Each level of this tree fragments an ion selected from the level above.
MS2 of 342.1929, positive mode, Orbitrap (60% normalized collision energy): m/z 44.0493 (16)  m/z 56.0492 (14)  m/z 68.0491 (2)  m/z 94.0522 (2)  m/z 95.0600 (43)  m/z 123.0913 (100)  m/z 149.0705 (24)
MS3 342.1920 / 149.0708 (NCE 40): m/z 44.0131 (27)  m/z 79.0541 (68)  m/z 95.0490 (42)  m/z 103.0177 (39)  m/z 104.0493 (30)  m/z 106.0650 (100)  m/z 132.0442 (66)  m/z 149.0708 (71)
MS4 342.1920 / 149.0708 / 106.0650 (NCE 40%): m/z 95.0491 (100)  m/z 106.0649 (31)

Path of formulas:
C18H24N5O2+, minus C10H15N3O gives C8H9N2O+, minus CHNO gives C7H8N+
Question: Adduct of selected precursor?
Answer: [M+H]+
Question: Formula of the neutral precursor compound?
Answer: C18H23N5O2
Question: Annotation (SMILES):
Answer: n1(CC)cnc2c1CCN(C(C)C(=O)Nc1ccc(C(N)=O)cc1)C2
